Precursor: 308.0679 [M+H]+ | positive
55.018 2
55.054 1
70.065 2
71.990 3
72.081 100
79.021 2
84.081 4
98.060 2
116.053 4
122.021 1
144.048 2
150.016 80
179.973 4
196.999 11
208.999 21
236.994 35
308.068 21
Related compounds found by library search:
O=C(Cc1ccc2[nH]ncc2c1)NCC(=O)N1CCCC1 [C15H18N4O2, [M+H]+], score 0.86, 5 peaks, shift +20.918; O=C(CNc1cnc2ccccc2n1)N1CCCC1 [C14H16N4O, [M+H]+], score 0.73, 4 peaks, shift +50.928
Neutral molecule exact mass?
307.0602
Which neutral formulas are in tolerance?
C13H10FN3O5 (+0.6 ppm), C11H12F3N3O2S (+1.3 ppm), C6H13ClF3N7S (+4.1 ppm), C8H19ClFN3O2S2 (+4.9 ppm); 32 CHNOPSFCl formulas within 5 ppm
Deduce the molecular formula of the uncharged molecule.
C11H12F3N3O2S
Deduced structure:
C(=O)(CSc1nc(=O)cc(C(F)(F)F)[nH]1)N1CCCC1
Instrument:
Orbitrap ID-X
Collision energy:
merged NCE 20/30/60
